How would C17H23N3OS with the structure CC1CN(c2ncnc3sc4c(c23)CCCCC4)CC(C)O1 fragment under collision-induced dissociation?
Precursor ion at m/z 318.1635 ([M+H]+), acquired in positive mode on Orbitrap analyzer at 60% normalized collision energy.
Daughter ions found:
HIGH [over 30%]: 205.0791 [C11H13N2S+], 260.1213 [C14H18N3S+], 318.1633 [C17H24N3OS+]. MID [5 to 30%]: 58.0648 [C3H8N+], 218.0746 [C11H12N3S+], 233.1106. LOW [up to 5%]: 177.0478 [C9H9N2S+], 190.0428 [C9H8N3S+], 192.0712 [C10H12N2S+], 203.0634 [C11H11N2S+], 204.0588 [C10H10N3S+], 232.0903 [C12H14N3S+].
